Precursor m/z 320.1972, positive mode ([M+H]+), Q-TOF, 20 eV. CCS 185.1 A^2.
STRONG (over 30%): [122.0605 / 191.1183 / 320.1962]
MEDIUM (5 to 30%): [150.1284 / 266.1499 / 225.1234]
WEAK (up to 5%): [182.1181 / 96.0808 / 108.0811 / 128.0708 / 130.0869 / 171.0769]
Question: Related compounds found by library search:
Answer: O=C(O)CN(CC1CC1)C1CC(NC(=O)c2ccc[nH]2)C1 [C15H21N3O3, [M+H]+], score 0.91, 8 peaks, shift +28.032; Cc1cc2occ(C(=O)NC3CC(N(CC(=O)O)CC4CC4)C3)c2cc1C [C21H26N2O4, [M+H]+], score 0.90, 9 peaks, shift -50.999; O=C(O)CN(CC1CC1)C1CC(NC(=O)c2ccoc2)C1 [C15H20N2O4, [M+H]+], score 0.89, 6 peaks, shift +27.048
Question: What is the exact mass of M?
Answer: 319.1896
Question: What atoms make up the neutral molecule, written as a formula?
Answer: C17H25N3O3
Question: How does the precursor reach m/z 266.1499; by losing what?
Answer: C4H6
Question: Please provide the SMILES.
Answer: Cc1ccc(C(=O)NC2CC(N(CC(=O)O)CC3CC3)C2)n1C
Question: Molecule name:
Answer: 2-[(cyclopropylmethyl)[3-(1,5-dimethyl-1H-pyrrole-2-amido)cyclobutyl]amino]acetic acid
